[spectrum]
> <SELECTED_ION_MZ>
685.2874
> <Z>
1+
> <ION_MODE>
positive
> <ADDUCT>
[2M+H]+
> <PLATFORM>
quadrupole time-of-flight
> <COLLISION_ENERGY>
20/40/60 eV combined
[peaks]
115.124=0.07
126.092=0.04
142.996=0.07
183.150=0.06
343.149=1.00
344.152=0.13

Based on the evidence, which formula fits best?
C16H23FN2O3S
What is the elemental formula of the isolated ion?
C32H47F2N4O6S2+
Give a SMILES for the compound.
S(=O)(=O)(c1ccc(F)cc1)C(C)CC(=O)N1CC(C)NC(C)C1
